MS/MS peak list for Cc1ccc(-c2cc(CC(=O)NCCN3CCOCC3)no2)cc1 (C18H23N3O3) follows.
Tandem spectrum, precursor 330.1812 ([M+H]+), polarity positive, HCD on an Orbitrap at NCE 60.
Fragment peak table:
strong (>30%): 114.0912 [C6H12NO+] 119.0490 123.0551 [C6H7N2O+] 172.0759 [C11H10NO+] 199.0868 [C12H11N2O+]
medium (5-30%): 105.0697 117.0697 243.1134 [C14H15N2O2+]
